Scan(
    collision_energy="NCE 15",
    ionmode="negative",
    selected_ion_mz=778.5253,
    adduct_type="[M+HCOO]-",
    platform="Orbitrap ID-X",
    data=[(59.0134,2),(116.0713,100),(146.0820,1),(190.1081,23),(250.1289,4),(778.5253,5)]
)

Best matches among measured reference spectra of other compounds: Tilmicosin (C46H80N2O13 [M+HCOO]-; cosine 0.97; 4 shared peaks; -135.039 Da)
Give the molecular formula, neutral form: C41H71N3O8
Exercise: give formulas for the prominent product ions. 190.1081 C8H16NO4-, 116.0713 C5H10NO2-
Which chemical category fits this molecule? Organic oxygen compounds / Organooxygen compounds
Known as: Tildipirosin
Q: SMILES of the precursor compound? OC1C(C)OC(OC2C(CCN3CCCCC3)CC(C)C(=O)C=CC(C)=CC(CN3CCCCC3)C(CC)OC(=O)CC(O)C2C)C(O)C1N(C)C
